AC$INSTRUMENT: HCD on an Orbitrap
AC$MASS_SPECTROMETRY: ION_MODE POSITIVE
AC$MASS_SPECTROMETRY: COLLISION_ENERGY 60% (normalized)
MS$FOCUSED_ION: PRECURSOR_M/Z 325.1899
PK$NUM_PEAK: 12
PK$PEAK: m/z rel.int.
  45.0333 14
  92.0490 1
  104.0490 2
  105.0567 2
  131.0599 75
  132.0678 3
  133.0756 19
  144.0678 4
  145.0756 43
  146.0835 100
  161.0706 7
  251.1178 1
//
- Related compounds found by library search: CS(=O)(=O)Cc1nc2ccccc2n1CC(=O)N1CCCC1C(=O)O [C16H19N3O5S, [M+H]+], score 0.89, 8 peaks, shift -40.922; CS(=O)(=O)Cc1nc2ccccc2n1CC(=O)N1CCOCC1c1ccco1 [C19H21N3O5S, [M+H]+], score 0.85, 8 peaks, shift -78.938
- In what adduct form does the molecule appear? [M+H]+
- Give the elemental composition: C20H24N2O2
- Label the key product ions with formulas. 146.0835 C9H10N2+, 145.0756 C9H9N2+, 131.0599 C8H7N2+
- Anyone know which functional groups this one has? methoxy, benzene ring, imidazole
- What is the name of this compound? 2-[(2-isopropyl-5-methylphenoxy)methyl]-1-(methoxymethyl)-1H-benzimidazole
- Proposed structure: COCn1c(COc2cc(C)ccc2C(C)C)nc2ccccc21
